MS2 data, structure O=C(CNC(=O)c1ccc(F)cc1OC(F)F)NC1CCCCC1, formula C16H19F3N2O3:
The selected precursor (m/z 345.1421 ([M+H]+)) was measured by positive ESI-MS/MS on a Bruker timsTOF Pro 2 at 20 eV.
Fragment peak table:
above 30% of base peak: m/z 100.112 189.016 218.043 246.038
5-30%: m/z 83.086 345.142
below 5%: m/z 140.107 245.053 305.130
